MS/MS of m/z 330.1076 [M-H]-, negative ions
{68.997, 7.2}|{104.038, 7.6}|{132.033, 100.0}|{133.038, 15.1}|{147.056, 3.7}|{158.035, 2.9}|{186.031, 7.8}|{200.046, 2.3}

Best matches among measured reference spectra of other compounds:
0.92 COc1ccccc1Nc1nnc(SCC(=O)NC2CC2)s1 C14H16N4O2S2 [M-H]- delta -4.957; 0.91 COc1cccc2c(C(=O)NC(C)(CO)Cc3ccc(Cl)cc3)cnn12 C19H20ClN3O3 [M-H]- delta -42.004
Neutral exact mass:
331.1144
Best-fit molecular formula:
C14H16F3N3O3
Annotation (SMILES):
COc1ccn2c(C(=O)NC(C)(C)C(O)C(F)(F)F)cnc2c1
Instrument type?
Bruker timsTOF Pro 2
CE:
60 eV
Collision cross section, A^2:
171.7
